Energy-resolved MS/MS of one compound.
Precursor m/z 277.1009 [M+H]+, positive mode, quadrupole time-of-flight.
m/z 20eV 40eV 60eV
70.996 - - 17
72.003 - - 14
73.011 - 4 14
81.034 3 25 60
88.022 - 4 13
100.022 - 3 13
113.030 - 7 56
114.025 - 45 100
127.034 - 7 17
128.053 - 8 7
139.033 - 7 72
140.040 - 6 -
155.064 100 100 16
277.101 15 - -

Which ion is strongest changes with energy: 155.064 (C7H11N2S+) at the low end, 114.025 (C4H6N2S+) at the high end.
Give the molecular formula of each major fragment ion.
155.064 C7H11N2S+; 139.033 C6H7N2S+; 127.034 C5H7N2S+; 114.025 C4H6N2S+; 100.022 C4H6NS+; 81.034 C5H5O+
What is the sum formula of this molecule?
C14H16N2O2S
Deduced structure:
Cc1csc(N(C(=O)CCc2ccco2)C2CC2)n1
